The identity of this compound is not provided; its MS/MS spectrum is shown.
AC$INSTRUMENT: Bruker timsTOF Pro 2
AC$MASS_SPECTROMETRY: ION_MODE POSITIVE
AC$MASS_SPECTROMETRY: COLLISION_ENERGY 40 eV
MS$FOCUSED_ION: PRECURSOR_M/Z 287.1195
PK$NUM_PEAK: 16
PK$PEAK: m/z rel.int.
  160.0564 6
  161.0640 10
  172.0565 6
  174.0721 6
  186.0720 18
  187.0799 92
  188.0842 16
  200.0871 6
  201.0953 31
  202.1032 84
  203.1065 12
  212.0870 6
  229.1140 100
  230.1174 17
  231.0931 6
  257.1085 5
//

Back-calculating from [M+H]+, 287.1195 - 1.0073 yields a neutral mass of 286.1122 Da.
Even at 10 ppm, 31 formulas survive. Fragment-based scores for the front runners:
C16H15FN2O2 +1.6 ppm, 100%
C8H19FN4O4S +3.9 ppm, 96%
C9H12F2N8O +7.0 ppm, 96%
C11H18N4O3S +7.9 ppm, 92%
Most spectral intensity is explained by C16H15FN2O2; it sits at +1.6 ppm with RDBE 10.
With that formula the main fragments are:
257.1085 C15H14FN2O+, loss of formaldehyde (CH2O)
231.0931 C13H12FN2O+, loss of C3H4O
229.1140 C14H14FN2+, loss of C2H2O2
187.0799 C12H10FN+, loss of C4H6NO2
186.0720 C12H9FN+, loss of C4H7NO2
174.0721 C11H9FN+, loss of C5H7NO2
172.0565 C11H7FN+, loss of C5H9NO2
161.0640 C10H8FN+, loss of C6H8NO2
160.0564 C10H7FN+, loss of C6H9NO2
Assign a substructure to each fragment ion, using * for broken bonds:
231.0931 *NC(=O)c1cc(C2CC2)nc2ccc(F)cc12
187.0799 *c1cc(C2CC2)nc2ccc(F)cc12
186.0720 *c1cc(C2CC2)nc2ccc(F)cc12
Confirmed: O=C(NC1COC1)c1cc(C2CC2)nc2ccc(F)cc12 (C16H15FN2O2).
